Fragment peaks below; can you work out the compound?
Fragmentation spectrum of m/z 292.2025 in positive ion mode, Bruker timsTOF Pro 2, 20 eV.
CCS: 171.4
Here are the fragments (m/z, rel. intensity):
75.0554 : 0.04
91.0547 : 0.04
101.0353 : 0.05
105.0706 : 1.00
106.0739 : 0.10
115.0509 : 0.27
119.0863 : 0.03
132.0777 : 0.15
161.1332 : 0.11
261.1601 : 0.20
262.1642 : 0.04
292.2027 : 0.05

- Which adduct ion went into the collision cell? [M+H]+
- Calculate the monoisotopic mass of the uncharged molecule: 291.1947
- Parent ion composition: C16H26N3O2+
- What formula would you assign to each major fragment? 261.1601 C15H21N2O2+, 161.1332 C12H17+, 132.0777 C4H10N3O2+, 115.0509 C4H7N2O2+, 105.0706 C8H9+
- Peak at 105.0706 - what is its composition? C8H9+
- Annotated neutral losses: CH5N (methylamine) to 261.1601
- What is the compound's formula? C16H25N3O2
- Calculate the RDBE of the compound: 6
- Notes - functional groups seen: amide; secondary amine; urea; benzene ring
- Structure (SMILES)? CCC(NCC(=O)NC(=O)NC)C(C)(C)c1ccccc1
